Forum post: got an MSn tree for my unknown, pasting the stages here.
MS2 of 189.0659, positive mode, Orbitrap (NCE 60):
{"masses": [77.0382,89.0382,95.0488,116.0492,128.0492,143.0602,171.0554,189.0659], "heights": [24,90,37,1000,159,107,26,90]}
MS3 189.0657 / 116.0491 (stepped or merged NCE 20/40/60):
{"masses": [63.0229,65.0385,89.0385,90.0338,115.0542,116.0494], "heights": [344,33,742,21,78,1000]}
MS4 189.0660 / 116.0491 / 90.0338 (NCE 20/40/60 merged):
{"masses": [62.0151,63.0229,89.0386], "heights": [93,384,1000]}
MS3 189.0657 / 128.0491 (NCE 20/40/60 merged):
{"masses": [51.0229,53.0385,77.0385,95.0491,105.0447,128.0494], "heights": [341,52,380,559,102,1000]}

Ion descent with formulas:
C10H9N2O2+, minus CH3NO2 gives C9H6N+
- Adduct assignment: [M+H]+
- What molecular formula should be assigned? C10H8N2O2
- Proposed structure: O=C(O)c1cnc(-c2ccccc2)[nH]1
